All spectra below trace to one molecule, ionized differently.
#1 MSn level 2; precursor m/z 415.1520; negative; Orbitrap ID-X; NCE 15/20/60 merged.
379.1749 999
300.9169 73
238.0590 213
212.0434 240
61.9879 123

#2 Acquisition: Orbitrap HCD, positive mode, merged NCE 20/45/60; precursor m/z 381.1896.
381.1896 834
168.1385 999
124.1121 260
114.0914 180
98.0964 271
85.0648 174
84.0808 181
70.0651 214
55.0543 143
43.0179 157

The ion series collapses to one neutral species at 380.1826 from 415.1520 as [M+Cl]-, 380.1823 from 381.1896 as [M+H]+.
{"formula": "C19H23F3N4O", "fragments": "from the [M+Cl]- precursor, 379.1749 C19H22F3N4O-, 238.0590 C11H7F3N3-, 212.0434 C9H5F3N3-", "smiles": "FC(F)(F)c1nc(NC2CCN(CC3CCCO3)CC2)c2ccccc2n1"}
